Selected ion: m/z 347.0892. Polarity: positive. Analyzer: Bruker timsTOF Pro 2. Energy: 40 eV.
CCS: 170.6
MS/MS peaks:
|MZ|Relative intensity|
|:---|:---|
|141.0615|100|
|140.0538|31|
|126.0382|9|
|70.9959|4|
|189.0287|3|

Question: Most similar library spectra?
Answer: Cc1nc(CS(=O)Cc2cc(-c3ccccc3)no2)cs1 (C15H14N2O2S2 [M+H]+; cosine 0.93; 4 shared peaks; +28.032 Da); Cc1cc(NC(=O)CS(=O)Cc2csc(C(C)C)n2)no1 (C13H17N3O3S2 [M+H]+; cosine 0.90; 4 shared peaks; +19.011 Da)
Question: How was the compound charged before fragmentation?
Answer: [M+H]+
Question: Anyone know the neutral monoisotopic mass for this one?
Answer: 346.0810
Question: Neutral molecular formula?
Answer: C17H18N2O2S2
Question: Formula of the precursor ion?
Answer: C17H19N2O2S2+
Question: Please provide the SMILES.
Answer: CC(C)c1nc(CS(=O)Cc2cc(-c3ccccc3)no2)cs1
Question: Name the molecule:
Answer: 3-phenyl-5-({[2-(propan-2-yl)-1,3-thiazol-4-yl]methanesulfinyl}methyl)-1,2-oxazole
